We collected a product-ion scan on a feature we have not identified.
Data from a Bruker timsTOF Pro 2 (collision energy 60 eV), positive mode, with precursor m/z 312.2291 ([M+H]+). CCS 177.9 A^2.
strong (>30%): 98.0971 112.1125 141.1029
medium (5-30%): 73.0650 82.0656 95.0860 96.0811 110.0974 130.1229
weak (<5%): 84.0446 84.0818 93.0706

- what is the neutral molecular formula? C16H29N3O3
- Suggested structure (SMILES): CC(=O)N1CCC(CNC(=O)N2CC(C)OC(C)(C)C2)CC1
